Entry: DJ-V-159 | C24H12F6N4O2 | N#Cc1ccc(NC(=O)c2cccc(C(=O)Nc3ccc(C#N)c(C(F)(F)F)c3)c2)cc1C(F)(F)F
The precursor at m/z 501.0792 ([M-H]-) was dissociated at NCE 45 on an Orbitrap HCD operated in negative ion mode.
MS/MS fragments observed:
m/z | 185.0332 | 186.0171 | 191.0062 | 211.0123 | 246.0532 | 287.0436 | 289.0589 | 295.0318 | 314.0539 | 315.0379 | 458.0722 | 501.0780
Relative | 100 | 3 | 10 | 57 | 4 | 5 | 32 | 6 | 4 | 4 | 5 | 30
label | C8H4F3N2- | C8H3F3NO- | C9HF2N2O- | C9H2F3N2O- | C14H7F3N- | C15H6F3N2O- | C15H8F3N2O- | - | - | - | C23H10F6N3O- | C24H11F6N4O2-
